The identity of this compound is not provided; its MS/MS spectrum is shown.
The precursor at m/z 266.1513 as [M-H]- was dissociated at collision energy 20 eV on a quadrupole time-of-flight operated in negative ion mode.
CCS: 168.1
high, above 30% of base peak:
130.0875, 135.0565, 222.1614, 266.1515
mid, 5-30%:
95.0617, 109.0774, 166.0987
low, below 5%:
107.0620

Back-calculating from [M-H]-, 266.1513 + 1.0073 yields a neutral mass of 267.1586 Da.
Considering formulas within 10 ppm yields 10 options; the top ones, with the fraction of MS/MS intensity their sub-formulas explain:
C13H21N3O3 +1.1 ppm, 100%
C10H22FN3O4 -3.2 ppm, 31%
C7H22N7O2P +4.9 ppm, 78%
Looks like C13H21N3O3 is the answer: fragments fit, +1.1 ppm, RDBE 5.
With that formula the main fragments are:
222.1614 C12H20N3O-, loss of carbon dioxide (CO2)
166.0987 C8H12N3O-, loss of C5H8O2
135.0565 C7H7N2O-, loss of C6H13NO2
130.0875 C6H12NO2-, loss of C7H8N2O
109.0774 C6H9N2-, loss of C7H11NO3
107.0620 C6H7N2-, loss of C7H13NO3
95.0617 C5H7N2-, loss of C8H13NO3
Likely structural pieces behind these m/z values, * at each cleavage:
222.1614 *CN(CC(C)C)C(=O)Cn1nc(C)cc1C
135.0565 *C(=O)Cn1nc(C)cc1C
130.0875 *N(CC(=O)O)CC(C)C
109.0774 *Cn1nc(C)cc1C
Our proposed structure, Cc1cc(C)n(CC(=O)N(CC(=O)O)CC(C)C)n1, matches the formula C13H21N3O3.
